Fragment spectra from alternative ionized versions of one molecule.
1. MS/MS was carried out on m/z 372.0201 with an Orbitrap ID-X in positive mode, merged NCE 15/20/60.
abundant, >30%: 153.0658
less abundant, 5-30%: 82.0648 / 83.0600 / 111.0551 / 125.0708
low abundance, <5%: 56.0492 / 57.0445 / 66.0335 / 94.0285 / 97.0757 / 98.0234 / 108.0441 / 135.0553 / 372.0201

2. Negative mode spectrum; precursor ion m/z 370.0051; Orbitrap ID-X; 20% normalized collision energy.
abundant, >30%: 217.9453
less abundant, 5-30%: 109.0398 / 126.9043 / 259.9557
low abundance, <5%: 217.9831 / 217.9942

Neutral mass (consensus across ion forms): 371.0128 from 372.0201 as [M+H]+; 371.0124 from 370.0051 as [M-H]-
Deduce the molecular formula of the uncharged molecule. C13H14IN3O2. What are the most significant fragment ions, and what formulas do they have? from the [M-H]- precursor, 259.9557 C8H7INO-, 217.9453 C6H5IN-, 126.9043 I-, 109.0398 C5H5N2O-. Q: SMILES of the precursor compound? CC1=NNC(=O)C(CC(=O)Nc2ccc(I)cc2)C1.
